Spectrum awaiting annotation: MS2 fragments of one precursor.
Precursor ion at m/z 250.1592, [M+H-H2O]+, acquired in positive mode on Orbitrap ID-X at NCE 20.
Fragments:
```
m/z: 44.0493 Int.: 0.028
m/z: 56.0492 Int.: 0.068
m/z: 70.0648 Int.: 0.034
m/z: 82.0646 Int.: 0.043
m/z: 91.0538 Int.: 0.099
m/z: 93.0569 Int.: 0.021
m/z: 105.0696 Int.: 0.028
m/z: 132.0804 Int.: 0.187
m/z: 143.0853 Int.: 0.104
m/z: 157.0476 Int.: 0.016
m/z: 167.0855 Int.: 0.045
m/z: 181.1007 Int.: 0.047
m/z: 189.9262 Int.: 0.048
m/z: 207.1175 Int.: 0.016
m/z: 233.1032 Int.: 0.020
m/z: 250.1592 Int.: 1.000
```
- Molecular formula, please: C18H21NO
- Elucidated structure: OC(c1ccccc1)(c1ccccc1)C1CCNCC1
- Compound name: Azacyclonol
